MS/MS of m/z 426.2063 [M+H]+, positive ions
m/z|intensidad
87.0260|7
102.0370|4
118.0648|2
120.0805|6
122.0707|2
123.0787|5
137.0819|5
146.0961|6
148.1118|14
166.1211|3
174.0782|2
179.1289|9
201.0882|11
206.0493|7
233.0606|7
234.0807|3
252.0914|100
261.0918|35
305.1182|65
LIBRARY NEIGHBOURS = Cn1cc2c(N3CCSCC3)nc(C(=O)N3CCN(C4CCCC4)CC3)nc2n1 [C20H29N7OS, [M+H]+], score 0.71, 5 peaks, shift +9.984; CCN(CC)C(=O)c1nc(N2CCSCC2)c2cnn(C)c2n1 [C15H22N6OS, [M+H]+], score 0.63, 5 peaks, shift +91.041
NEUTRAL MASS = 425.1998
FORMULA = C21H27N7OS
FRAGMENTS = 305.1182 C13H17N6OS+; 261.0918 C11H13N6S+; 233.0606 C9H9N6S+; 206.0493 C8H8N5S+; 201.0882 C9H9N6+; 148.1118 C10H14N+; 120.0805 C8H10N+; 87.0260 C4H7S+
GROUPS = amide, aniline nitrogen, thioether, benzene ring, pyrazole, pyrimidine
SMILES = CCN(CCNC(=O)c1nc(N2CCSCC2)c2cnn(C)c2n1)c1ccccc1
NAME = N-{2-[ETHYL(PHENYL)AMINO]ETHYL}-1-METHYL-4-(THIOMORPHOLIN-4-YL)-1H-PYRAZOLO[3,4-D]PYRIMIDINE-6-CARBOXAMIDE
INSTRUMENT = Orbitrap ID-X
COLLISION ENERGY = NCE 60
